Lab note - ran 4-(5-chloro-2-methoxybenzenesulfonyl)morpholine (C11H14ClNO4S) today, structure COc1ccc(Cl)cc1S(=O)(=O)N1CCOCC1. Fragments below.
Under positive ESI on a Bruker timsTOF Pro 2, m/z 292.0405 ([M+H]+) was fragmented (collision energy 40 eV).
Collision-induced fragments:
- below 5%: 139.0064, 74.0153
- 5-30%: 157.0057, 129.0107, 125.9874, 113.0155, 94.0408, 93.0335, 87.0677, 86.0601, 75.0230
- above 30% of base peak: 110.9999, 77.0388
